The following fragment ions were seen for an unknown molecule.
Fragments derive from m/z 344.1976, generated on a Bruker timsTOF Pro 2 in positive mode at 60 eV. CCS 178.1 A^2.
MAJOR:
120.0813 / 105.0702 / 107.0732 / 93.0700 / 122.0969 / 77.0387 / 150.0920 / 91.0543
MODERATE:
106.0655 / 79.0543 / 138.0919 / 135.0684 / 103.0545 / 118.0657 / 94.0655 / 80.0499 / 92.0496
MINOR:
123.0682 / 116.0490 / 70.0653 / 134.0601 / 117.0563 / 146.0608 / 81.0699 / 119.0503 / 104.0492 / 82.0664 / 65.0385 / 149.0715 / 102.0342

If [M+H]+ is correct, the neutral compound is 344.1976 - 1.0073 = 343.1903 Da.
Formula: C19H25N3O3, +2.1 ppm, RDBE 9 (one of 40 candidates at 10 ppm).
Explained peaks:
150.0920 C9H12NO+, loss of C10H14N2O2
122.0969 C8H12N+, loss of C11H14N2O3
120.0813 C8H10N+, loss of C11H16N2O3
107.0732 C7H9N+, loss of C12H17N2O3
106.0655 C7H8N+, loss of C12H18N2O3
105.0702 C8H9+, loss of C11H17N3O3
93.0700 C7H9+, loss of C12H17N3O3
91.0543 C7H7+, loss of C12H19N3O3; benzyl/tropylium
77.0387 C6H5+, loss of C13H21N3O3; phenyl
Which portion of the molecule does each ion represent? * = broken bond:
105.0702 *Cc1ccccc1C*
77.0387 *c1ccccc1*
Identity: 1-[(2-methoxy-4,6-dimethylpyridin-3-yl)methyl]-3-{[2-(methoxymethyl)phenyl]methyl}urea, C19H25N3O3, structure COCc1ccccc1CNC(=O)NCc1c(C)cc(C)nc1OC.
